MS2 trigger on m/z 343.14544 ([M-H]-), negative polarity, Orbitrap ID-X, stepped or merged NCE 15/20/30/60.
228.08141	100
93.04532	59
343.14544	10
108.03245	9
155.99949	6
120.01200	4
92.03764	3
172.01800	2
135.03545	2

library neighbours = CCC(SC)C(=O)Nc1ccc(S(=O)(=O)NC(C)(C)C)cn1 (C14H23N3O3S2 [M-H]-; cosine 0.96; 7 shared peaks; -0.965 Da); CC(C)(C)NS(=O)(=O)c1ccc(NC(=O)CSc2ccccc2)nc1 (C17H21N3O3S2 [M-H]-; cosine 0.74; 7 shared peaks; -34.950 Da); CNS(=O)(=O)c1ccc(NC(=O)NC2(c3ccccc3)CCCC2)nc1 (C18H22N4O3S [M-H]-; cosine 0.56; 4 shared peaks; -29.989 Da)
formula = C14H24N4O4S
fragments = 228.08141 C9H14N3O2S-, 155.99949 C5H4N2O2S-, 120.01200 C3H6NO2S-, 93.04532 C5H5N2-, 92.03764 C5H4N2-
name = 1-[5-(tert-butylsulfamoyl)pyridin-2-yl]-3-[(2R)-1-hydroxybutan-2-yl]urea
smiles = CCC(CO)NC(=O)Nc1ccc(S(=O)(=O)NC(C)(C)C)cn1
